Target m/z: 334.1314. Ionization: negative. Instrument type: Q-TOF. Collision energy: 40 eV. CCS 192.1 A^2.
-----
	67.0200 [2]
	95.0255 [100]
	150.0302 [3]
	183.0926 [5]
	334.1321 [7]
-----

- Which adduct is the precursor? [M-H]-
- What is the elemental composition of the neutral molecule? C18H17N5O2
- For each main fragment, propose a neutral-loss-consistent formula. 183.0926 C12H11N2-, 150.0302 C6H4N3O2-, 95.0255 C4H3N2O-
- Any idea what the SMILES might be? O=C(NCc1nn(-c2ccccc2)c2c1CCC2)c1ccc(=O)[nH]n1
